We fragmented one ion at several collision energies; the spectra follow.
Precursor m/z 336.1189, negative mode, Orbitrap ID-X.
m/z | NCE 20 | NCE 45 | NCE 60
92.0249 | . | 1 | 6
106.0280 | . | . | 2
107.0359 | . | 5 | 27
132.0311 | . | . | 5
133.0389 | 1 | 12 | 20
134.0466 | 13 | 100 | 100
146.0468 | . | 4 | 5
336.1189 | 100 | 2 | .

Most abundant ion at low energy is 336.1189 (C14H13F3N7-); at high energy it is 134.0466 (C5H4N5-).
1. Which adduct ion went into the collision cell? [M-H]-
2. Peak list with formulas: 134.0466 C5H4N5-; 133.0389 C5H3N5-
3. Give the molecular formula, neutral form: C14H14F3N7
4. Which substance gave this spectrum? N-{[3-(trifluoromethyl)-5H,6H,7H,8H-imidazo[1,5-a]pyridin-1-yl]methyl}-7H-purin-6-amine
5. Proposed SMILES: C1CCc2c(CNc3ncnc4nc[nH]c34)nc(C(F)(F)F)n2C1
